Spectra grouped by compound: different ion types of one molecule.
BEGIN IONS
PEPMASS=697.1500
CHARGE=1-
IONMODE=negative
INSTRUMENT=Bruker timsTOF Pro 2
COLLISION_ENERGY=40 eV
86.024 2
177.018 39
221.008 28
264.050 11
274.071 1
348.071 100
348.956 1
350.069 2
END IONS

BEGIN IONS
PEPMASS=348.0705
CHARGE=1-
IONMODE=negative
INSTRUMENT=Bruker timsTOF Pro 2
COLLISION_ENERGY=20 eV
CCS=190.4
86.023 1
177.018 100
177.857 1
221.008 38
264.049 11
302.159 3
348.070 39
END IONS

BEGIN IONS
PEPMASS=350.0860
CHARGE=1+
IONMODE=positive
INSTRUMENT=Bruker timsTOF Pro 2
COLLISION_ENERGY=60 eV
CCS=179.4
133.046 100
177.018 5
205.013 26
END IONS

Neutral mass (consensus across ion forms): 349.0786 from 697.1500 as [2M-H]-; 349.0778 from 348.0705 as [M-H]-; 349.0787 from 350.0860 as [M+H]+
FORMULA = C17H16FNO4S
FRAGMENTS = from the [2M-H]- precursor, 348.071 C17H15FNO4S-; 264.050 C13H11FNO2S-; 177.018 C10H6FS-
SMILES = O=C(O)CC1CN(C(=O)c2ccc(-c3ccc(F)cc3)s2)CCO1
